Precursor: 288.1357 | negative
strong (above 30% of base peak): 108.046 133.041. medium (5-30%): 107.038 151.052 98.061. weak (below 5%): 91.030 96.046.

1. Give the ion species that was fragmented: [M-H]-
2. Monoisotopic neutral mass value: 289.1426
3. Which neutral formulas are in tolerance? C7H21ClFN7O2 (+0.2 ppm), C15H19N3O3 (+1.2 ppm), C9H20N7O2P (+4.7 ppm), C10H19F4N3O2 (+5.7 ppm); 19 CHNOPSFCl formulas within 10 ppm
4. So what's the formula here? C15H19N3O3
5. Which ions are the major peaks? 133.041 C7H5N2O-; 108.046 C6H6NO-; 107.038 C6H5NO-
6. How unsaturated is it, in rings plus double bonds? 8
7. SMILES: c1(C)nc(O)ccc1C(=O)NCc1c(CC)noc1CC
8. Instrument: Bruker timsTOF Pro 2
9. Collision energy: 40 eV
10. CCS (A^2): 177.1
